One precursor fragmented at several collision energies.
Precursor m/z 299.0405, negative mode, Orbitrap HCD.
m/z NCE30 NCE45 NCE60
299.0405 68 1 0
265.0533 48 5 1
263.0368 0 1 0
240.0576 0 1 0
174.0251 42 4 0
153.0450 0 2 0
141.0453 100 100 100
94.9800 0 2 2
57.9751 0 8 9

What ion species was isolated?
[M-H]-
Write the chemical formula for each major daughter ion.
174.0251 C9H6N2S-
Suggest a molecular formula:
C16H13ClN2S
What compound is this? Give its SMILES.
C(c1ccc(Cl)cc1)n1cc(C(N)=S)c2ccccc21
Proposed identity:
1-(4-chlorobenzyl)-1H-indole-3-carbothioamide
